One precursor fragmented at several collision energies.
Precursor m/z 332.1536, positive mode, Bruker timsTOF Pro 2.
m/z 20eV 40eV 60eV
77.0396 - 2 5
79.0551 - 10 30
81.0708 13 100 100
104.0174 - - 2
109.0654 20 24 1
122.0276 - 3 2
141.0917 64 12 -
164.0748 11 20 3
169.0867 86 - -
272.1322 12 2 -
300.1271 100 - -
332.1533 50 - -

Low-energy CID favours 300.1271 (C14H22NO4S+), whereas high-energy CID favours 81.0708 (C6H9+).
{"adduct": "[M+H]+", "formula": "C15H25NO5S", "smiles": "COC(=O)C1CCC(C(=O)N2CCC(C)S(=O)(=O)CC2)CC1", "name": "methyl 4-(7-methyl-1,1-dioxo-1lambda6,4-thiazepane-4-carbonyl)cyclohexane-1-carboxylate"}
